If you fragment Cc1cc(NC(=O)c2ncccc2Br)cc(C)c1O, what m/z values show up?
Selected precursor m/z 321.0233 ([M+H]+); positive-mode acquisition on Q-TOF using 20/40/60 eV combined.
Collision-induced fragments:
76.019 <0.103> C5H2N+
77.039 <0.072> C6H5+
91.055 <0.073> C7H7+
93.070 <0.020> C7H9+
121.065 <0.023> C8H9O+
128.934 <0.021>
137.084 <0.071> C8H11NO+
155.945 <1.000> C5H3BrN+
173.955 <0.040>
183.940 <0.240> C6H3BrNO+
303.014 <0.565> C14H12BrN2O+
321.024 <0.180> C14H14BrN2O2+
